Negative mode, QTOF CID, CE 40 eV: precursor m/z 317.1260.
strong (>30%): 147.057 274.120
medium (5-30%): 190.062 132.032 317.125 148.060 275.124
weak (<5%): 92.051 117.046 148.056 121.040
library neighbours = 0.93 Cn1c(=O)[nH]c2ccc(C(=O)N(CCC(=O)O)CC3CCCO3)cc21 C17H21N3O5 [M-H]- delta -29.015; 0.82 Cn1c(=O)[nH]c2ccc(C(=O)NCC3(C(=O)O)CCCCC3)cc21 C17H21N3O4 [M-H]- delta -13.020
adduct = [M-H]-
formula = C15H18N4O4
neutral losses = CHNO (isocyanic acid) to 274.120
smiles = CCn1c(=O)[nH]c(=O)c2cc(C(=O)NCC3CCOC3)cnc21
